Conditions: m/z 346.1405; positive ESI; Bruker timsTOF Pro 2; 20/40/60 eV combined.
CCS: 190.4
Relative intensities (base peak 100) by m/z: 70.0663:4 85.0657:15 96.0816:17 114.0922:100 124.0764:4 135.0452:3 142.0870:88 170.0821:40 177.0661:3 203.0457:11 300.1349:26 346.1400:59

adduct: [M+H]+
precursor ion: C17H20N3O5+
fragments: 300.1349 C16H18N3O3+; 142.0870 C7H12NO2+; 114.0922 C6H12NO+
formula: C17H19N3O5
smiles: COC(=O)c1ccc(-c2noc(CN3CCCCC(O)C3=O)n2)cc1
